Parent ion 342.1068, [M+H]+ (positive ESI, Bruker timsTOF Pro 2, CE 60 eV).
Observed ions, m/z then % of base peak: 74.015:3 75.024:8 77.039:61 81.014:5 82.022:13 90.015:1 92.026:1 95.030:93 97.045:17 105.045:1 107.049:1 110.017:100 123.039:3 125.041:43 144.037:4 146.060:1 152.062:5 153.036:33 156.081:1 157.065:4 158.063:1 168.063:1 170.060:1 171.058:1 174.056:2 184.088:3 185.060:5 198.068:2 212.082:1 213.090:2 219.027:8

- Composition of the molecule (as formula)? C15H14F3N3O3
- Compound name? 4-[5-methoxy-2-(trifluoromethoxy)benzoyl]-2H,4H,5H,6H,7H-pyrazolo[4,3-b]pyridine
- Proposed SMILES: COc1ccc(OC(F)(F)F)c(C(=O)N2CCCc3n[nH]cc32)c1
